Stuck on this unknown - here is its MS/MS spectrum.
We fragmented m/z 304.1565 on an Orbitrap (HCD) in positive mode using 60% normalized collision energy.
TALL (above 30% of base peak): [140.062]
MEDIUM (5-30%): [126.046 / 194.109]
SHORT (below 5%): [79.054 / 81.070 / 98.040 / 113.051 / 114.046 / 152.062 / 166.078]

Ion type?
[M+H]+
What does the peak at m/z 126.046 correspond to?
C5H5FN3+
Anyone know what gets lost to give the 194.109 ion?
C5H6N2O
MolecularFormula:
C15H18FN5O
RDB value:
9
Structural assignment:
Cc1cnc(OCC2CCCN(c3ncc(F)cn3)C2)nc1
